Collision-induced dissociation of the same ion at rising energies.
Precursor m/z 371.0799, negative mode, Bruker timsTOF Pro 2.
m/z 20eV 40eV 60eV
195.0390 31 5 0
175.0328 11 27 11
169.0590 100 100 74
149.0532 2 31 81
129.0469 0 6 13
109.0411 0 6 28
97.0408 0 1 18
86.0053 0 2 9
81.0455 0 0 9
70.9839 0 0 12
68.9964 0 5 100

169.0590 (C5H8F3N2O-) dominates at low energy and 68.9964 (CF3-) at high energy.
PRECURSOR_TYPE: [M-H]-
Which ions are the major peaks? 195.0390 C6H6F3N2O2-, 175.0328 C6H5F2N2O2-, 169.0590 C5H8F3N2O-, 149.0532 C5H7F2N2O-, 129.0469 C5H6FN2O-, 109.0411 C5H5N2O-, 97.0408 C4H5N2O-, 68.9964 CF3-
Which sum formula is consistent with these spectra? C15H15F3N4O2S
Inferred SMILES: O=C(Nc1csnc1-c1ccccc1)NC(C)C(=O)NCC(F)(F)F
